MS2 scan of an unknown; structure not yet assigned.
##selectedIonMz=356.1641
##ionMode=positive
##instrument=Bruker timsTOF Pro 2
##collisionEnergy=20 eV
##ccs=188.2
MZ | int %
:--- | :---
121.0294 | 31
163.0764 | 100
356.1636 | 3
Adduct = [M+H]+
Formula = C16H25N3O4S
Smiles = c1(C(=O)N2CCN(S(=O)(=O)N(C)C)CC2)ccc(OC(C)C)cc1
